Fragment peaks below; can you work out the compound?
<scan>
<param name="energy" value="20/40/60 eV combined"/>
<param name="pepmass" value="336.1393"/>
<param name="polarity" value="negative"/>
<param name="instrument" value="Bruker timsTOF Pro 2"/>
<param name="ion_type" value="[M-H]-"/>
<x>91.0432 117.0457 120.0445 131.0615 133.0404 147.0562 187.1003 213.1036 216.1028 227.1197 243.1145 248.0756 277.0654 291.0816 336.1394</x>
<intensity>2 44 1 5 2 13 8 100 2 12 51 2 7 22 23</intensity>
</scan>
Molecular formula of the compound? C16H23N3O3S. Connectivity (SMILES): CN(C)S(C)(=O)=NC(=O)c1ccc(NC(=O)C2CC2(C)C)cc1.
